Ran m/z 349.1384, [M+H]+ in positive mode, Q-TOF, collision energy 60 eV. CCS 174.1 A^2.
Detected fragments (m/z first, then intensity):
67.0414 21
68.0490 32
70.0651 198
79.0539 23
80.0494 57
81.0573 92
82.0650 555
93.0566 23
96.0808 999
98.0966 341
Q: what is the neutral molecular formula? C18H21FN2O2S
SMILES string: c1(F)cccc(S(=O)(=O)N(c2ccccc2)C2CCN(C)CC2)c1
Can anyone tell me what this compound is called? 3-fluoro-N-(1-methylpiperidin-4-yl)-N-phenylbenzene-1-sulfonamide
